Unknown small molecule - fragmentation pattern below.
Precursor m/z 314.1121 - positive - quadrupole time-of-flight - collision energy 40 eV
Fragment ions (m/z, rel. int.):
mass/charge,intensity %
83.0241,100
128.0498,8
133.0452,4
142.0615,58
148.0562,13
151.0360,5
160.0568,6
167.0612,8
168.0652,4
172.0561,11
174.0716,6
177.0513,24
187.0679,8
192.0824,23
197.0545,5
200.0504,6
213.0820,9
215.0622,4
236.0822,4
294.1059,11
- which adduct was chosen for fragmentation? [M+H]+
- Neutral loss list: FH (hydrogen fluoride) to 294.1059
- Elemental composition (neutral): C14H14F3N3O2
- Suggested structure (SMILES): C1(O)CC(c2ccccc2C(F)(F)F)N(c2nnc(C)o2)C1
